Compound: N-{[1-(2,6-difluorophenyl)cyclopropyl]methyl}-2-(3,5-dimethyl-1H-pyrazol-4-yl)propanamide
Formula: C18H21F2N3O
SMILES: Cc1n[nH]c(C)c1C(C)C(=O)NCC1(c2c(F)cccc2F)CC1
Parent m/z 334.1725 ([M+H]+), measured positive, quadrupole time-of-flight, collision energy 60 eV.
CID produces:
Big peaks: 127.0358,123.0919
Mid-size peaks: 119.0295,139.0358,82.0650
Small peaks: 99.0229,101.0200,83.0726,68.0494,107.0294,147.0363,146.0527,97.0755
Ion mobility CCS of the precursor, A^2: 181.1
